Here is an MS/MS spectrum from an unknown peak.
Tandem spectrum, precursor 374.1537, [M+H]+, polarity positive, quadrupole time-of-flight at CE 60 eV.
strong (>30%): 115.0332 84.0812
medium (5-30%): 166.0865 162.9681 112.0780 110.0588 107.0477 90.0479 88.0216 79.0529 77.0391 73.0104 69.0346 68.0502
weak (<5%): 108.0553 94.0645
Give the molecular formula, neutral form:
C19H23N3O3S
Annotated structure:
Cc1cnc(NC(=O)C2CCN(C(=O)CCOc3ccccc3)CC2)s1
